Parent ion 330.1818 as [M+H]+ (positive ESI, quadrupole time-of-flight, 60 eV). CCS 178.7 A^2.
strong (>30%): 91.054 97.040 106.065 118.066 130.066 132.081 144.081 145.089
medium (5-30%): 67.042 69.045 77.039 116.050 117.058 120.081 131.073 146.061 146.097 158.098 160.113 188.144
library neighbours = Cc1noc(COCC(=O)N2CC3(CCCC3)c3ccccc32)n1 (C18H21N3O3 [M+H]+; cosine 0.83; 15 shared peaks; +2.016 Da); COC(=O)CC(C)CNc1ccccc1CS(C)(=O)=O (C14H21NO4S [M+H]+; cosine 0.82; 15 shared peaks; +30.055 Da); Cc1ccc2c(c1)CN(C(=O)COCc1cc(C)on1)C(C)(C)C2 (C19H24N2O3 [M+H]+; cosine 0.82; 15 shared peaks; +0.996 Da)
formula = C18H23N3O3
fragments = 145.089 C10H11N+; 144.081 C10H10N+; 132.081 C9H10N+; 130.066 C9H8N+; 118.066 C8H8N+; 106.065 C7H8N+; 97.040 C4H5N2O+; 91.054 C7H7+
groups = amide; benzene ring
smiles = CCCC1CCc2ccccc2N1C(=O)COCc1nc(C)no1
